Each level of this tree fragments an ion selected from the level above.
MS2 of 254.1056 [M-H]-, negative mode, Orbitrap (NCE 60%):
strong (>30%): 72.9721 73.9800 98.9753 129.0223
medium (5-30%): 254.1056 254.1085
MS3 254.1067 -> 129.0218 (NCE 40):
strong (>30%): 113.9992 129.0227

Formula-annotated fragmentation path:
C12H17ClN3O- -(C7H11NO)-> C5H6ClN2-
FORMULA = C12H18ClN3O
SMILES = CCc1n[nH]c(C(=O)N2CCCCCC2)c1Cl
